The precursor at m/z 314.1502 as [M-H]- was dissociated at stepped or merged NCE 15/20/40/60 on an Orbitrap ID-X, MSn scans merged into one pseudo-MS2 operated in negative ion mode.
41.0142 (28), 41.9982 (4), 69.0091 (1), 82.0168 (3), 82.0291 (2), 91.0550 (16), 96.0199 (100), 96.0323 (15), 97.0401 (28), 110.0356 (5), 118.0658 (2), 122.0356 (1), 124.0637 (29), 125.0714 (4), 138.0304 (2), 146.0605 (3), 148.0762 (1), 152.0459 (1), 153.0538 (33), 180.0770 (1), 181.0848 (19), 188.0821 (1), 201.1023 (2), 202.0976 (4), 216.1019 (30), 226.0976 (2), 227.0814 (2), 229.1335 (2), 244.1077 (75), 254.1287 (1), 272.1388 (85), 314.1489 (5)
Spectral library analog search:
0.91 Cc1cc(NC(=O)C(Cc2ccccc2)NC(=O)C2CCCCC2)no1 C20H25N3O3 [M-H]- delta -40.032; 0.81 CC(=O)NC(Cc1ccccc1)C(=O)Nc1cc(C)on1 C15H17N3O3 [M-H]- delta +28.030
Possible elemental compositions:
C13H25F3NO2P (-0.1 ppm), C12H22ClN7O (+0.1 ppm), C9H25N5O5S (-0.5 ppm), C17H21N3O3 (-2.6 ppm), C17H24ClF2N (+3.0 ppm); 16 CHNOPSFCl formulas within 5 ppm
MolecularFormula:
C17H21N3O3
Loss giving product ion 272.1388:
C2H2O
Do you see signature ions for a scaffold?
41.9982 = cyanate
Connectivity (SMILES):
Cc1cc(NC(=O)C(Cc2ccccc2)NC(=O)C(C)C)no1
